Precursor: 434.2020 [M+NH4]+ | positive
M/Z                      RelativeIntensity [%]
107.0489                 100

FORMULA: C19H28O10
FRAGMENTS: 107.0489 C7H7O+
SMILES: CCC(C)(O)C(O)C(=O)OCc1ccc(OC2OC(CO)C(O)C(O)C2O)cc1
INSTRUMENT: Orbitrap ID-X
COLLISION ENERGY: NCE 15%
